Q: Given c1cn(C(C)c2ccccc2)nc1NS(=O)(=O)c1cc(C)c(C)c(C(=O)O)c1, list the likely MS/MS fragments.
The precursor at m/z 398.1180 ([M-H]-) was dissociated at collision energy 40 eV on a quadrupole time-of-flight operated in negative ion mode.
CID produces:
STRONG, > 30 %:
81.034	168.025	169.033 [C8H9O2S-]	184.044 [C8H10NO2S-]	186.104 [C11H12N3-]
MEDIUM, 5–30 %:
104.063 [C8H8-]	120.082
WEAK, ≤ 5 %:
63.963 [O2S-]	105.072 [C8H9-]	249.057	273.096
CCS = 190.8
